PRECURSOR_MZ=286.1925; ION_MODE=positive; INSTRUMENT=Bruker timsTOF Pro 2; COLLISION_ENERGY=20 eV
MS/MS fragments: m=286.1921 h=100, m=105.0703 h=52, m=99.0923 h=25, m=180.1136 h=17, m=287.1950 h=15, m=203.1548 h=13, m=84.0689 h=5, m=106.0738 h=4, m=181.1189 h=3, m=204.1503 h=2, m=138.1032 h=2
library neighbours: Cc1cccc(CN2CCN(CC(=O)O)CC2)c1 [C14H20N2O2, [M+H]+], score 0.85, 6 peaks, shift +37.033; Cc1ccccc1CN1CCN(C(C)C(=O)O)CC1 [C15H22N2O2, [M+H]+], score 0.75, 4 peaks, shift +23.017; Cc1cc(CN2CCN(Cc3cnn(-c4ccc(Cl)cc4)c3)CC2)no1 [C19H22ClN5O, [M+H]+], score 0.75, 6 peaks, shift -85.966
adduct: [M+H]+
neutral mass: 285.1841
formula: C17H23N3O
groups: tertiary amine; benzene ring; piperazine
smiles: Cc1cc(CN2CCN(Cc3ccccc3C)CC2)no1
